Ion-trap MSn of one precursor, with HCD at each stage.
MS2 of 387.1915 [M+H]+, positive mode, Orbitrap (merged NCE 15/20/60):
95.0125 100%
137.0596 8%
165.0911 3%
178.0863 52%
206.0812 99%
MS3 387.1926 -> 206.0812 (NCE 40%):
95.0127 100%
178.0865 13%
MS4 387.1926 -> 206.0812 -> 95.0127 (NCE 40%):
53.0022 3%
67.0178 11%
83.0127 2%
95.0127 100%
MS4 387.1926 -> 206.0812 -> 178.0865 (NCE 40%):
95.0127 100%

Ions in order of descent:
C21H27N2O5+ -(C10H15NO2)-> C11H12NO3+ -(C6H9NO)-> C5H3O2+
C21H27N2O5+ -(C10H15NO2)-> C11H12NO3+ -(CO)-> C10H12NO2+
1. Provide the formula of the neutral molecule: C21H26N2O5
2. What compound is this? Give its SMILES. CCOc1ccc(CNC(=O)C2CCCCN2C(=O)c2ccco2)cc1OC
